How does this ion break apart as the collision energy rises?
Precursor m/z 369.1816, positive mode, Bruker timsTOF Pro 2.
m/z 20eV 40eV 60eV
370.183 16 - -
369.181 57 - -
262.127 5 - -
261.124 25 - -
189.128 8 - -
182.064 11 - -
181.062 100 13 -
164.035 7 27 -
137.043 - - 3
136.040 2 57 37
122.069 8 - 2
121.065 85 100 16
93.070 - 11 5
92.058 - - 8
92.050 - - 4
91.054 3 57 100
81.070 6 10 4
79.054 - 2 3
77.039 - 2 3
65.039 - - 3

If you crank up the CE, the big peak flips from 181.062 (C8H9N2O3+) to 91.054 (C7H7+).
adduct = [M+H]+
fragments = 261.124 C14H17N2O3+; 181.062 C8H9N2O3+; 164.035 C8H6NO3+; 136.040 C7H6NO2+; 121.065 C8H9O+; 93.070 C7H9+; 91.054 C7H7+; 81.070 C6H9+
formula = C21H24N2O4
smiles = COC(=O)c1ccc(C(=O)NCC2(c3ccccc3OC)CCCC2)nc1
